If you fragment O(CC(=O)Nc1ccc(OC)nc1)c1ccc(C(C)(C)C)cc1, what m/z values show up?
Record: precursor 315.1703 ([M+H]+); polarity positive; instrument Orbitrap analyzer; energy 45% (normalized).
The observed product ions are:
Mz 124.063 Int 52 (C6H8N2O+) / Mz 125.071 Int 23 (C6H9N2O+) / Mz 137.071 Int 31 (C7H9N2O+) / Mz 151.050 Int 100 (C7H7N2O2+) / Mz 165.066 Int 99 (C8H9N2O2+) / Mz 166.074 Int 47 (C8H10N2O2+) / Mz 259.108 Int 10 (C14H15N2O3+) / Mz 315.170 Int 17 (C18H23N2O3+)
